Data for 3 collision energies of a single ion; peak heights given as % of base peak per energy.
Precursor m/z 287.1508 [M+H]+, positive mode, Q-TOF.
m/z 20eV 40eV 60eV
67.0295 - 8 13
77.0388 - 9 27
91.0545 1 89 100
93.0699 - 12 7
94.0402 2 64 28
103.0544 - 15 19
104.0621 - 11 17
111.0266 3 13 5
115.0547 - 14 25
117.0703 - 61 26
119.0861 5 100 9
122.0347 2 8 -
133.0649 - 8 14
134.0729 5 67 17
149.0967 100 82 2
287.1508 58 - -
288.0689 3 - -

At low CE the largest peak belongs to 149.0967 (C10H13O+); by high CE, 91.0545 (C7H7+) is largest.
{"fragments": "149.0967 C10H13O+, 134.0729 C7H8N3+, 133.0649 C9H9O+, 119.0861 C9H11+, 117.0703 C9H9+, 115.0547 C9H7+, 104.0621 C8H8+, 103.0544 C8H7+", "formula": "C15H18N4O2", "smiles": "c1cnc(N)c(C(=O)NCCc2cc(C)ccc2OC)n1"}
